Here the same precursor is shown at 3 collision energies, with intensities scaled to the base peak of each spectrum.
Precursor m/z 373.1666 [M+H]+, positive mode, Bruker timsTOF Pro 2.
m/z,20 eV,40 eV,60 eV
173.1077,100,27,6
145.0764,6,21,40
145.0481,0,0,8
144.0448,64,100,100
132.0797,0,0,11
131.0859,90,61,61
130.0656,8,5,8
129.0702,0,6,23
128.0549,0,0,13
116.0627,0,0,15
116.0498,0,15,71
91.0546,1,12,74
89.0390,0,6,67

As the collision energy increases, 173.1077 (C11H13N2+) gives way to 144.0448 (C9H6NO+) as the dominant ion.
FORMULA	C22H20N4O2
SMILES	O=C(NCc1nc(C2CCCc3ccccc32)no1)c1cc2ccccc2[nH]1
